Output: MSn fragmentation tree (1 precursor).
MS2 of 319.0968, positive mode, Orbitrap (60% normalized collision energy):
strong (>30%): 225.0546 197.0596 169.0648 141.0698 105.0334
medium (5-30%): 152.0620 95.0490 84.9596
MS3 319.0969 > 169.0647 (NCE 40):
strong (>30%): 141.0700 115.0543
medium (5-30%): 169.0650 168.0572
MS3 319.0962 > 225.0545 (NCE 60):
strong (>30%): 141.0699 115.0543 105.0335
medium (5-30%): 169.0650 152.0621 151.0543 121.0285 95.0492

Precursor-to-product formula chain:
C20H15O4+ -(C8H6O3)-> C12H9O+
C20H15O4+ -(C6H6O)-> C14H9O3+
ADDUCT	[M+H]+
FORMULA	C20H14O4
CLASS	Organoheterocyclic compounds > Benzofurans > Benzofuranones
NAME	phenolphthalein
SMILES	O=C1OC(c2ccc(O)cc2)(c2ccc(O)cc2)c2ccccc21
